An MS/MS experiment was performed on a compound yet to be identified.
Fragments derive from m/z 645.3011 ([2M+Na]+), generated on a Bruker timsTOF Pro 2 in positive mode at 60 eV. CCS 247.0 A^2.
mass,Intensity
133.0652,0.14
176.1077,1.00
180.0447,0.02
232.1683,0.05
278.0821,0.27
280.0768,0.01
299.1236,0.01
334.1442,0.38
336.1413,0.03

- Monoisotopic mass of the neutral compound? 311.1555
- Give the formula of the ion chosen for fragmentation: C32H50N2NaO6S2+
- Exercise: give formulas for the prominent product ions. 278.0821 C12H17NNaO3S+, 176.1077 C11H14NO+, 133.0652 C9H9O+
- What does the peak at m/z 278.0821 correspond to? C12H17NNaO3S+
- Top-ranked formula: C16H25NO3S
- Number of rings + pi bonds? 5
- Which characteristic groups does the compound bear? amide, benzene ring
- SMILES: Cc1cccc(C(=O)N(CCS(C)(=O)=O)C(C)(C)C)c1C
- What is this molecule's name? N-tert-butyl-N-(2-methanesulfonylethyl)-2,3-dimethylbenzamide
